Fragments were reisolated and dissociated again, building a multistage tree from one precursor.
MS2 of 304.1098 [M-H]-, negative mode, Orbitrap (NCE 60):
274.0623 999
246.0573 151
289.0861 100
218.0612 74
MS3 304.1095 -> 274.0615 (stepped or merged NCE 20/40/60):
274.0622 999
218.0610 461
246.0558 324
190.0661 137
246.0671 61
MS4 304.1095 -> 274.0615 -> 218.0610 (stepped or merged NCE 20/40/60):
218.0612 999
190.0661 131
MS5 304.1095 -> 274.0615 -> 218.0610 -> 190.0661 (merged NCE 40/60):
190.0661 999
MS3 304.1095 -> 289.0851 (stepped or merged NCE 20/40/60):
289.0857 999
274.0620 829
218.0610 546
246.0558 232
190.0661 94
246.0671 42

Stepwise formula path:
C18H14N3O2- -(C2H6)-> C16H8N3O2- -(CN2O)-> C15H8NO- -(CO)-> C14H8N-
C18H14N3O2- -(CH3)-> C17H11N3O2-
formula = C18H15N3O2
smiles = [nH]1nc(-c2ccc(OC)cc2)c2cnc3ccc(OC)cc3c12
